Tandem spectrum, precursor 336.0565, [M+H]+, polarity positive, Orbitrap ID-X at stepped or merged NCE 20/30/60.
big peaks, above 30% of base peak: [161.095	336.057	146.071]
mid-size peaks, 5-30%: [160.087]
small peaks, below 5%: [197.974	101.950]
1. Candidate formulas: C15H14ClN3O2S (-0.9 ppm), C12H17NO6S2 (-1.5 ppm), C12H12ClF2N3O4 (+2.3 ppm), C16H9N5O2S (+4.6 ppm); 46 CHNOPSFCl formulas within 5 ppm
2. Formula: C15H14ClN3O2S
3. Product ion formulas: 161.095 C9H11N3+, 160.087 C9H10N3+, 146.071 C8H8N3+
4. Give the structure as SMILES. c1(S(=O)(=O)Nc2nc3cc(C)c(C)cc3[nH]2)ccc(Cl)cc1
